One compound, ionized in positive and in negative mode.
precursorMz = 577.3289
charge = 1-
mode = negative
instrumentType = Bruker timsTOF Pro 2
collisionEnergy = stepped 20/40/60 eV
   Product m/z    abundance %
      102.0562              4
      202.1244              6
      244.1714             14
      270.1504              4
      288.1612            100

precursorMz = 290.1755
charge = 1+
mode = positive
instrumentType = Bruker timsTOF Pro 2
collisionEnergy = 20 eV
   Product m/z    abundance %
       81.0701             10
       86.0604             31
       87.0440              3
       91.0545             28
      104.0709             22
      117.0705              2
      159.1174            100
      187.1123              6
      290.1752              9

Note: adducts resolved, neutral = 289.1681 from 577.3289 as [2M-H]-; 289.1682 from 290.1755 as [M+H]+.
Give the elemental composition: C17H23NO3
Interpreted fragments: from the [M+H]+ precursor, 159.1174 C12H15+, 104.0709 C4H10NO2+, 91.0545 C7H7+, 86.0604 C4H8NO+, 81.0701 C6H9+
Give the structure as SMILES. O=C(O)CCCNC(=O)C1CCC(c2ccccc2)CC1
Molecule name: 4-[(4-phenylcyclohexyl)formamido]butanoic acid
